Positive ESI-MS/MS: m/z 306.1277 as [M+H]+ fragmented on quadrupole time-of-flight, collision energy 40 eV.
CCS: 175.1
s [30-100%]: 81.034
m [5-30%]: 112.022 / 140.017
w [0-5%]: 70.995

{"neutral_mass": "305.1198", "candidate_formulas": "C7H21ClFN7OS (+1.1 ppm), C15H19N3O2S (+2.1 ppm), C13H24NO3PS (-3.4 ppm), C9H21F2N3O4S (-5.4 ppm); 40 CHNOPSFCl formulas within 10 ppm", "formula": "C15H19N3O2S", "fragments": "140.017 C6H6NOS+; 112.022 C5H6NS+; 81.034 C5H5O+", "smiles": "Cc1nc(C)c(C(=O)N2CCN(Cc3ccco3)CC2)s1"}
